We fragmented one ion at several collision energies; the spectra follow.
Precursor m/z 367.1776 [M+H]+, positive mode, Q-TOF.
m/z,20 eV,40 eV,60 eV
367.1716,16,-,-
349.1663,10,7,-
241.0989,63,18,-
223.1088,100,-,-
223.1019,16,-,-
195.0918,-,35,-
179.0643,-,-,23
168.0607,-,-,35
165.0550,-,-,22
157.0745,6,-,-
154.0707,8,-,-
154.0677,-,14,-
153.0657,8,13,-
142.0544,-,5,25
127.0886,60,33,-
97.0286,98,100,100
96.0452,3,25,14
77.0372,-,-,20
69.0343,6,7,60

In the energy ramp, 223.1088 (C11H15N2O3+) starts as the base peak and 97.0286 (C5H5O2+) ends as it.
Fragmentation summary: 241.0989 C14H13N2O2+; 223.1088 C11H15N2O3+; 195.0918 C13H11N2+; 154.0677 C11H8N+; 153.0657 C7H9N2O2+; 142.0544 C9H6N2+; 97.0286 C5H5O2+; 96.0452 C5H6NO+. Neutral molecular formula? C20H22N4O3. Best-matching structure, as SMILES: Cc1cc(CN(C)C(=O)C2CCOC2c2cnn(-c3ccccc3)c2)no1.
